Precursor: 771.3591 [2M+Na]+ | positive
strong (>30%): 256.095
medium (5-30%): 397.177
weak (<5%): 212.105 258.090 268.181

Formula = C20H26N2O5
Precursor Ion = C40H52N4NaO10+
Smiles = Cc1ccc(N2CCC(C(=O)N(CC(=O)O)C3CCOCC3)C2=O)cc1C
Name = 2-{1-[1-(3,4-dimethylphenyl)-2-oxopyrrolidin-3-yl]-N-(oxan-4-yl)formamido}acetic acid
Instrument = Bruker timsTOF Pro 2
Collision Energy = 60 eV
Ccs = 266.7
